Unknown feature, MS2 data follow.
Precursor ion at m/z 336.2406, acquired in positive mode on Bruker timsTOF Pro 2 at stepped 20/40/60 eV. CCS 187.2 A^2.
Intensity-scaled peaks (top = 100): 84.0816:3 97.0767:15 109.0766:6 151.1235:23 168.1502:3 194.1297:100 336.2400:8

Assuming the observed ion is [M+H]+, M is 336.2406 - 1.0073 = 335.2333 Da.
Accurate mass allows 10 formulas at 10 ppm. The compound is C17H29N5O2 (+3.6 ppm, 6 rings plus double bonds).
Major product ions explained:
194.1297 C10H16N3O+, loss of C7H14N2O
151.1235 C9H15N2+, loss of C8H15N3O2
109.0766 C6H9N2+, loss of C11H21N3O2
97.0767 C5H9N2+, loss of C12H21N3O2
Record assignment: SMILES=CC(=O)N1CCC(NC(=O)NCC(C)Cn2nc(C)cc2C)CC1; formula=C17H29N5O2
